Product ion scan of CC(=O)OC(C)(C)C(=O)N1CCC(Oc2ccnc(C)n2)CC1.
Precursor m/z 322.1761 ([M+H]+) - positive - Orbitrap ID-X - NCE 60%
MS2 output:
43.0176 50
55.0539 18
56.0491 20
59.0488 8
70.0283 29
82.0646 12
84.0803 67
111.0548 100
